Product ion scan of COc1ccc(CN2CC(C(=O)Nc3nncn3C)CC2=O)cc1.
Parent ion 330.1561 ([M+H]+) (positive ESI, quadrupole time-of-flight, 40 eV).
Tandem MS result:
strong (>30%): 121.0660 [C8H9O+]
medium (5-30%): 77.0398 [C6H5+] 125.0464 [C4H5N4O+] 193.0742
weak (<5%): 165.0772 [C7H9N4O+]
